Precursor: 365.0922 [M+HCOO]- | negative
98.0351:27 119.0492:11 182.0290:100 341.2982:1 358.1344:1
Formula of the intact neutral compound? C14H16N4O3S. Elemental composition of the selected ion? C15H17N4O5S-. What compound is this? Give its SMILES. S(=O)(=O)(c1ccc(C=C)cc1)N1CC(n2cc(CO)nn2)C1. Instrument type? Bruker timsTOF Pro 2. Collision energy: 40 eV. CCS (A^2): 185.7.
